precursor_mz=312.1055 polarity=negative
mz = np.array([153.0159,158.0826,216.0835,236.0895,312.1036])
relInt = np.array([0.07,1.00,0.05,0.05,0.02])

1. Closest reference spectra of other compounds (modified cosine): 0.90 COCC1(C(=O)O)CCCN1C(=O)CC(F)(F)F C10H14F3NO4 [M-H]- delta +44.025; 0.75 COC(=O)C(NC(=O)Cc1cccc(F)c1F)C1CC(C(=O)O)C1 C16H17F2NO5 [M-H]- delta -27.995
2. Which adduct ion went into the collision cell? [M-H]-
3. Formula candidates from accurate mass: C15H17F2NO4 (+0.7 ppm), C9H19N3O9 (+2.1 ppm), C10H20FN3O5S (+6.4 ppm); 40 CHNOPSFCl formulas within 10 ppm
4. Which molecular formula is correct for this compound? C15H17F2NO4
5. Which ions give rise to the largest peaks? 216.0835 C13H11FNO-, 158.0826 C7H12NO3-, 153.0159 C8H3F2O-
6. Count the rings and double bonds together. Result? 7
7. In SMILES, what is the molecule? COCC1(C(=O)O)CCCN1C(=O)Cc1c(F)cccc1F
8. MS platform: Bruker timsTOF Pro 2
9. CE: 20 eV
10. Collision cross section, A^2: 170.5
